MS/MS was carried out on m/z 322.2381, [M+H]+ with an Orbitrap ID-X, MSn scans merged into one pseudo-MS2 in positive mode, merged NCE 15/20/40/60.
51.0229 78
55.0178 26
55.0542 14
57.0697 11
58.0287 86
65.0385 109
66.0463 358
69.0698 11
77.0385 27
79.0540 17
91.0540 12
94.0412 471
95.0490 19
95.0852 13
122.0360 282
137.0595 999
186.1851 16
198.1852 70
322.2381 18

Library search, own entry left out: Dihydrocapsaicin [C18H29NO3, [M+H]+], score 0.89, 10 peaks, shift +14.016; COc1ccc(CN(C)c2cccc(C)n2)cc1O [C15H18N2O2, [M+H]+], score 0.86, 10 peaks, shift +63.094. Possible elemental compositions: C12H31N7OS (-0.8 ppm), C19H31NO3 (+1.3 ppm), C16H32FNO4 (-2.2 ppm), C13H32N5O2P (+4.6 ppm); 6 CHNOPSFCl formulas within 5 ppm. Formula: C19H31NO3. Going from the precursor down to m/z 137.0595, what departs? C11H23NO. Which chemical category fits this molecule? Benzenoids / Phenols. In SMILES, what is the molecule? COc1cc(CNC(=O)CCCCCCCC(C)C)ccc1O. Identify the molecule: homodihydrocapsaicin. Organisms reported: Capsicum annuum.
